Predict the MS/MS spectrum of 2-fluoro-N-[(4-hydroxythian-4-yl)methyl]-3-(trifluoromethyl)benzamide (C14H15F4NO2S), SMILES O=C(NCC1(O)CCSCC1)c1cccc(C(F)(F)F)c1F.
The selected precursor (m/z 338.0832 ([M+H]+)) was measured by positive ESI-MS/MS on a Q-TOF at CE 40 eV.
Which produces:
m/z, rel. int., assignment
208.040, 0.02, 
191.012, 1.00, C8H3F4O+
163.017, 0.05, C7H3F4+
115.038, 0.04, 
113.043, 0.59, 
85.011, 0.05, C4H5S+
79.054, 0.33, C6H7+
77.039, 0.11, C6H5+
Ion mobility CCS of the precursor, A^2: 171.0
